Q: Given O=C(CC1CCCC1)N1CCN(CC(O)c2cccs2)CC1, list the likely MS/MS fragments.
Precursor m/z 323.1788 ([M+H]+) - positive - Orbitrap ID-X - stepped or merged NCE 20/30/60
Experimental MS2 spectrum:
55.0542 [28.6][C4H7+] 56.0494 [2.4][C3H6N+]
70.0650 [2.4][C4H8N+] 71.0602 [2.4]
83.0853 [26.7][C6H11+] 97.0758 [11.2][C5H9N2+]
98.0837 [2.6][C5H10N2+] 111.0261 [12.1][C6H7S+]
111.0802 [4.3][C7H11O+] 123.0261 [3.1][C7H7S+]
135.0261 [2.9][C8H7S+] 139.0552 [4.9]
152.0527 [7.2][C8H10NS+] 180.1382 [4.1][C11H18NO+]
194.0871 [2.4][C10H14N2S+] 195.0949 [75.8][C10H15N2S+]
209.1649 [2.4][C12H21N2O+] 262.1258 [2.6][C15H20NOS+]
305.1679 [100.0][C17H25N2OS+] 323.1779 [18.5][C17H27N2O2S+]
